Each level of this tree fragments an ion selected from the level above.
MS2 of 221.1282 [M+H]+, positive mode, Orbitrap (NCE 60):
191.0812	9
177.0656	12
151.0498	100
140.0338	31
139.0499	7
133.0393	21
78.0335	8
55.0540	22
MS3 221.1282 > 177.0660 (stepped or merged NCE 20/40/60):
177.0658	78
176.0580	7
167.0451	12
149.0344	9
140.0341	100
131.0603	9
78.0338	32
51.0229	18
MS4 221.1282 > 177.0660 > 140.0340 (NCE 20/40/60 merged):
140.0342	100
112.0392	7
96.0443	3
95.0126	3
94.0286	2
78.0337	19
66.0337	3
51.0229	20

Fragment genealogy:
C12H17N2O2+ -(C3H8)-> C9H9N2O2+
formula: C12H16N2O2
smiles: CC1CCN(c2ccc(C(=O)O)cn2)CC1
